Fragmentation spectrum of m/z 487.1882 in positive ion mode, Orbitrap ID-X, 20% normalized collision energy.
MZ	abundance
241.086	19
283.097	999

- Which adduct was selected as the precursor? [M+H]+
- Formula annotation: C28H26N2O6
- Annotated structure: c1ccc2[nH]cc(CC(NC(=O)CCc3c(C)c4cc5c(C)c(C)oc5cc4oc3=O)C(=O)O)c2c1
- Name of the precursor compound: EiM07-28450
